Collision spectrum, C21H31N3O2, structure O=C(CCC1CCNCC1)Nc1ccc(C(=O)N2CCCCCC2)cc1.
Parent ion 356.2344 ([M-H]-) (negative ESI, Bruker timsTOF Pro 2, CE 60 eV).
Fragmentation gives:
217.1345 100
92.0508 40
257.1272 7
356.2380 6
255.1538 3
187.0877 3
91.0426 3
90.0349 3
131.0377 2
CCS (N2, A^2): 204.5
